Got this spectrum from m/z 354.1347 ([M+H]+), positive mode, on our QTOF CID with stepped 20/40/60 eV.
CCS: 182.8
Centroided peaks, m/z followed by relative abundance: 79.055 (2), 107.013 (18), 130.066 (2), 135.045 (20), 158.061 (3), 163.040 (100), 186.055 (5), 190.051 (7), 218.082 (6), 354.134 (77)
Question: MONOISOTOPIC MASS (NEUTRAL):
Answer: 353.1263
Question: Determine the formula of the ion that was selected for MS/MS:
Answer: C20H20NO5+
Question: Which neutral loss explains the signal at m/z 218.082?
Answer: C8H8O2
Question: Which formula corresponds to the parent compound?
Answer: C20H19NO5
Question: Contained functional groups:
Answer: ester, amide, methoxy, benzene ring
Question: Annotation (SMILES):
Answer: COC(=O)c1cccc2c1CCCN2C(=O)c1ccc2c(c1)OCCO2
